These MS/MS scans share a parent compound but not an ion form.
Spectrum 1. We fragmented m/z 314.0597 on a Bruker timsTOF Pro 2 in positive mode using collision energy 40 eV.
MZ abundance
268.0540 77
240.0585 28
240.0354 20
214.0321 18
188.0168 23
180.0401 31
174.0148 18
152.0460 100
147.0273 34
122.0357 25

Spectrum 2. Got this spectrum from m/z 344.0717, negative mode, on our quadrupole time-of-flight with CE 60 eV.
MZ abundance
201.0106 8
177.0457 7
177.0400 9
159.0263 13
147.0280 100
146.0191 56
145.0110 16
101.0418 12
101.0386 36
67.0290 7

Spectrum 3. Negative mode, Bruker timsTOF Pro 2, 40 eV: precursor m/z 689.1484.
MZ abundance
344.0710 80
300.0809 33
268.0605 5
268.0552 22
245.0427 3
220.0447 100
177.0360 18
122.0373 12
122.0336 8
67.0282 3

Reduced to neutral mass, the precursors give 345.0786 from 314.0597 as [M+H-CH3OH]+, 345.0790 from 344.0717 as [M-H]-, 345.0778 from 689.1484 as [2M-H]-.
- Identify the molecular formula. C16H15N3O4S
- Can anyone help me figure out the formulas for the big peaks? from the [2M-H]- precursor, 344.0710 C16H14N3O4S-, 268.0552 C14H10N3OS-, 220.0447 C11H10NO2S-, 122.0373 C5H4N3O-
- Annotation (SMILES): COCc1c(C(=O)Nc2ccn(CC(=O)O)n2)sc2ccccc12
